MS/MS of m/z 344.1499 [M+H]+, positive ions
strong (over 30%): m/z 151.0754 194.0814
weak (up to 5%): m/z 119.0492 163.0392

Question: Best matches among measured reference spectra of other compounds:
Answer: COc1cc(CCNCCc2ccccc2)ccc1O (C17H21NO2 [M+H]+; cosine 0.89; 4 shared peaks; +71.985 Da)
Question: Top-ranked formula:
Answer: C19H21NO5
Question: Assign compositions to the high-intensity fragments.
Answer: 194.0814 C10H12NO3+, 163.0392 C9H7O3+, 151.0754 C9H11O2+
Question: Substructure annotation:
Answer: carboxylic acid; amide; alcohol; methoxy; benzene ring
Question: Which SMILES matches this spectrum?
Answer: OCC(c1ccc(OC)cc1)N(C)C(=O)c1cc(C(=O)O)ccc1C
Question: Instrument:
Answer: Orbitrap ID-X
Question: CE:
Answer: NCE 15
